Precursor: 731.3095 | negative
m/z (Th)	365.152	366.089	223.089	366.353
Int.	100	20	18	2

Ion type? [2M-H]-. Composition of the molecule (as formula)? C18H23FN2O5. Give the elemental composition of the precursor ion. C36H45F2N4O10-. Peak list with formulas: 365.152 C18H22FN2O5-; 223.089 C11H12FN2O2-. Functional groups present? carboxylic acid; amide; aniline nitrogen; benzene ring; morpholine; aryl fluoride. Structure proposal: O=C(O)CC1(NC(=O)c2ccc(N3CCOCC3)c(F)c2)CCOCC1. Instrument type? Bruker timsTOF Pro 2. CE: 20/40/60 eV combined. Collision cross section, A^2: 271.9.
